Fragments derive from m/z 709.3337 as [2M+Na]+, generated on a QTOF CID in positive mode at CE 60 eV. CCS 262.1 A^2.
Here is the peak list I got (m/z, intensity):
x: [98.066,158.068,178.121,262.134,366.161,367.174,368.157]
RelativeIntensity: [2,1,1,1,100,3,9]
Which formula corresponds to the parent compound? C19H25N3OS. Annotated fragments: 366.161 C19H25N3NaOS+. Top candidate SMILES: CSCC(C(=O)N1CCCC(c2cc(C)[nH]n2)C1)c1ccccc1.
